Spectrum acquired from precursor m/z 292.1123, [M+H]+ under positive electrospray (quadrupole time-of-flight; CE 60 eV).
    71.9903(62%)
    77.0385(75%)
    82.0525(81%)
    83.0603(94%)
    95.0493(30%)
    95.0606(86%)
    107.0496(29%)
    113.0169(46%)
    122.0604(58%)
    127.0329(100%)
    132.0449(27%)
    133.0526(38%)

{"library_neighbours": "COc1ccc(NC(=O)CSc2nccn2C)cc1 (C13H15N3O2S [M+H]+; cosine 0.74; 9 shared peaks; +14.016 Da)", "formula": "C14H17N3O2S", "precursor_ion": "C14H18N3O2S+", "fragments": "133.0526 C8H7NO+, 127.0329 C5H7N2S+, 122.0604 C7H8NO+, 113.0169 C4H5N2S+, 83.0603 C4H7N2+, 82.0525 C4H6N2+, 77.0385 C6H5+, 71.9903 C2H2NS+", "diagnostic_ions": "77.0385 = phenyl", "groups": "amide; thioether; benzene ring; imidazole", "smiles": "CCOc1ccc(NC(=O)CSc2nccn2C)cc1"}
